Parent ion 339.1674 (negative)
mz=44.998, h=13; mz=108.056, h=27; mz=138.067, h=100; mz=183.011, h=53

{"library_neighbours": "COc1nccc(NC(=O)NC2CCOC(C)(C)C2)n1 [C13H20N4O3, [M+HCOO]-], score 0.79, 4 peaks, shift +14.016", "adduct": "[M+HCOO]-", "formula": "C14H22N4O3", "rdbe": "6", "instrument": "Orbitrap ID-X", "collision_energy": "60% (normalized)"}
